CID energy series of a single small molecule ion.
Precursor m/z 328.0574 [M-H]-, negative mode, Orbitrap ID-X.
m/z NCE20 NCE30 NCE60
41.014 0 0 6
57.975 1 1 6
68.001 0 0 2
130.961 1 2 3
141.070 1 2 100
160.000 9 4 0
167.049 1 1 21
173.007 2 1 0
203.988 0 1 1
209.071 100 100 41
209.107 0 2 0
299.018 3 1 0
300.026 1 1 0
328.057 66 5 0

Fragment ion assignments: 167.049 C12H7O-; 141.070 C11H9-
Molecular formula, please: C16H15N3OS2
Putative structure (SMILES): CCSc1nnc(NC(=O)Cc2cccc3ccccc23)s1
